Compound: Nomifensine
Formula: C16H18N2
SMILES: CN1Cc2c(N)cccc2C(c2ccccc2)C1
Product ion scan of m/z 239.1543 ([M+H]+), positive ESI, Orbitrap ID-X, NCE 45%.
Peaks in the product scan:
{44.0494  1.00 "C2H6N+", 91.0541  0.53 "C7H7+", 118.0650  0.51 "C8H8N+", 181.0886  0.29 "C13H11N+", 196.1121  0.17 "C14H14N+", 179.0855  0.14 "C14H11+", 130.0650  0.13 "C9H8N+", 132.0807  0.10 "C9H10N+", 120.0807  0.08 "C8H10N+", 115.0541  0.07 "C9H7+", 106.0650  0.06 "C7H8N+", 239.1544  0.05 "C16H19N2+", 117.0572  0.05 "C8H7N+", 178.0778  0.05 "C14H10+", 193.0886  0.05 "C14H11N+", 208.1122  0.04 "C15H14N+"}
